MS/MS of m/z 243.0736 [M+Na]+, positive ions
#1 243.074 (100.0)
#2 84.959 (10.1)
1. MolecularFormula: C11H12N2O3
2. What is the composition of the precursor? C11H12N2NaO3+
3. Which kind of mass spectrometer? Orbitrap ID-X
4. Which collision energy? merged NCE 20/30/60
